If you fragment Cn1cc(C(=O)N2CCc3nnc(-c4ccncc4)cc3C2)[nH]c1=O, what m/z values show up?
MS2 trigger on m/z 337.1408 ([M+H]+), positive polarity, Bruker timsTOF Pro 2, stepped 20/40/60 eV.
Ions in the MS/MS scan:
m/z 337.1413 = 100, 213.1146 = 76, 125.0357 = 25, 184.0886 = 23, 156.0819 = 19, 211.0987 = 14, 185.0966 = 14, 104.0504 = 6, 128.0631 = 4, 196.0882 = 4, 169.0769 = 2, 154.0662 = 2, 117.0582 = 2, 239.0937 = 2.
CCS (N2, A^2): 194.4
